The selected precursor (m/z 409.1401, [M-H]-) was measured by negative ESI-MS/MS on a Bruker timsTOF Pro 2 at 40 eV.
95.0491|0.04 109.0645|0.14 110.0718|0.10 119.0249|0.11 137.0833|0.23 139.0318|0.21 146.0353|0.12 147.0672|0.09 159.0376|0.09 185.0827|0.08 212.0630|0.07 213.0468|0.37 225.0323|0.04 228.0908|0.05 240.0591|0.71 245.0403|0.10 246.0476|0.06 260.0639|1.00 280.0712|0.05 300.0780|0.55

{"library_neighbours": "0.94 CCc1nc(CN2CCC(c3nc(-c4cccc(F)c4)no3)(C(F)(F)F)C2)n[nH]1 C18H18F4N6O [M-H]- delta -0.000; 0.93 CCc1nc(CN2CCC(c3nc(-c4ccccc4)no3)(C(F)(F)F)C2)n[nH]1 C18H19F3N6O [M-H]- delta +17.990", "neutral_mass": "410.1478", "candidate_formulas": "C18H18F4N6O (-1.1 ppm), C12H23ClF4N6O3 (+4.3 ppm), C12H20F6N6O3 (-6.7 ppm), C12H27N8O2PS2 (+9.2 ppm), C17H30O7S2 (+10.0 ppm); 179 CHNOPSFCl formulas within 10 ppm", "formula": "C18H18F4N6O", "smiles": "c1cc(-c2noc(C3(C(F)(F)F)CCN(Cc4n[nH]c(CC)n4)C3)n2)ccc1F"}
